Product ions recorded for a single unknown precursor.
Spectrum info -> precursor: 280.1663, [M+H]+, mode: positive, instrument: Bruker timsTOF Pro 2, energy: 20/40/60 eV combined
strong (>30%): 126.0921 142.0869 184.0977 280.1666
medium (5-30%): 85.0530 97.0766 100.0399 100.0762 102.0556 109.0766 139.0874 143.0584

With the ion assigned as [M+H]+, the free molecule has mass 280.1663 - 1.0073 = 279.1590.
Candidate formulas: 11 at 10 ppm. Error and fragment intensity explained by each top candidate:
C11H22FN3O4 -1.5 ppm, 68%
C14H21N3O3 +2.6 ppm, 100%
C8H22N7O2P +6.3 ppm, 75%
C11H25N3O3S -9.5 ppm, 68%
Assigned: C14H21N3O3; ppm error +2.6; rings + double bonds 6.
The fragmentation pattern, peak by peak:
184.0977 C9H14NO3+, loss of C5H8N2
142.0869 C7H12NO2+, loss of C7H10N2O
139.0874 C7H11N2O+, loss of C7H11NO2
126.0921 C7H12NO+, loss of C7H10N2O2
100.0399 C4H6NO2+, loss of C10H16N2O
Structural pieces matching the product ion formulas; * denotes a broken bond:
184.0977 *C1COCCN1C(=O)COCC=C
142.0869 *CCN(*)C(=O)COCC=C
139.0874 *OCC(*)c1c(C)n[nH]c1C
Compound: 1-[3-(3,5-dimethyl-1H-pyrazol-4-yl)morpholin-4-yl]-2-(prop-2-en-1-yloxy)ethan-1-one. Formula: C14H21N3O3. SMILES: C=CCOCC(=O)N1CCOCC1c1c(C)n[nH]c1C.
Note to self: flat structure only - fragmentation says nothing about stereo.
